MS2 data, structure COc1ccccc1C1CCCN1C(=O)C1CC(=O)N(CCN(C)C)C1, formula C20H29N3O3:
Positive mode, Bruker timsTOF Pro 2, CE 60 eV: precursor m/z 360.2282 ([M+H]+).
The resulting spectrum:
72.0809,4% "C4H10N+"; 82.0652,35% "C5H8N+"; 91.0544,16% "C7H7+"; 105.0701,4% "C8H9+"; 107.0492,4% "C7H7O+"; 110.0602,100% "C6H8NO+"; 121.0650,12% "C8H9O+"; 129.0697,4% "C10H9+"; 131.0492,4% "C9H7O+"; 146.0727,10% "C8H8N3+"; 161.0963,16% "C11H13O+"
